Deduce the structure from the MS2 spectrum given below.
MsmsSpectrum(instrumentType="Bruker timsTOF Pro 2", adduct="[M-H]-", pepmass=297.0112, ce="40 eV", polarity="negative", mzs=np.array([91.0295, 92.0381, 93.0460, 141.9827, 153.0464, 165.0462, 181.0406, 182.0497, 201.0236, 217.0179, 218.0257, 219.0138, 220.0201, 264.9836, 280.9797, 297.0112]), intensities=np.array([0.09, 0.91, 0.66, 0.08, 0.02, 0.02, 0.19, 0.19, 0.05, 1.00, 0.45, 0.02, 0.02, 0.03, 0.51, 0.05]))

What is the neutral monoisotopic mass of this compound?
298.0179
Molecular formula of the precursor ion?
C12H10ClN2O3S-
Top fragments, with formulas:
280.9797 C11H6ClN2O3S-, 93.0460 C5H5N2-, 92.0381 C5H4N2-, 91.0295 C5H3N2-
Any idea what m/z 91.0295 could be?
C5H3N2-
Name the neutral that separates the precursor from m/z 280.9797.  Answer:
CH4
Identify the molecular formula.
C12H11ClN2O3S
Rings/DBs:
8
Key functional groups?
methoxy, sulfonamide, benzene ring, pyridine, aryl chloride
Top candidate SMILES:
COc1ccc(Cl)cc1S(=O)(=O)Nc1ccncc1
Proper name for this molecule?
5-chloro-2-methoxy-N-(pyridin-4-yl)benzene-1-sulfonamide
